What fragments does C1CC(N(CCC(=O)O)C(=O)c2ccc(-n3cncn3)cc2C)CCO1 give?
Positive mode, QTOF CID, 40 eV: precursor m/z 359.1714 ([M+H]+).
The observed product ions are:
**over 30%** 159.056 186.067 275.114 287.151 359.172
**5 to 30%** 131.060 158.072 203.093 204.077 215.093
**up to 5%** 160.085
Ion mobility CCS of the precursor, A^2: 196.2
